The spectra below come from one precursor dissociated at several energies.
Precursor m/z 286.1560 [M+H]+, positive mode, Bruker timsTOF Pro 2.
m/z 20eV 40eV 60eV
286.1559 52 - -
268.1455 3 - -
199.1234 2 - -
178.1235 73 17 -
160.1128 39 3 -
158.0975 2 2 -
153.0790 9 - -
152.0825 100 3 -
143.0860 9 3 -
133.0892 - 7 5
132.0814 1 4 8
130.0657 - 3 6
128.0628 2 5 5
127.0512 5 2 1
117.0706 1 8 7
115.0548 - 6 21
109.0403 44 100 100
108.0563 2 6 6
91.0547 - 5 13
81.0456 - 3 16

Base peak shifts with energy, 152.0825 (C7H10N3O+) first, then 109.0403 (C5H5N2O+) at the top of the ramp.
- Which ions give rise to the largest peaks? 178.1235 C11H16NO+, 160.1128 C11H14N+, 152.0825 C7H10N3O+, 115.0548 C9H7+, 109.0403 C5H5N2O+, 91.0547 C7H7+, 81.0456 C4H5N2+
- Identify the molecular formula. C16H19N3O2
- Top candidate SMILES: Cc1[nH]cnc1C(=O)N1CCOC(C)(c2ccccc2)C1
